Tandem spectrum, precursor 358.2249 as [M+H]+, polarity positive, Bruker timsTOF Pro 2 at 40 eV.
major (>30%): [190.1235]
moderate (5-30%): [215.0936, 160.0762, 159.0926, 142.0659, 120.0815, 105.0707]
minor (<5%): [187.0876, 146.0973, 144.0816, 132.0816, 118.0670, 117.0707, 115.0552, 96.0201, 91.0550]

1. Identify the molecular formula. C19H27N5O2
2. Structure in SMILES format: CC(C)(C)n1cc(C(=O)NC(CN2CCOCC2)c2ccccc2)nn1
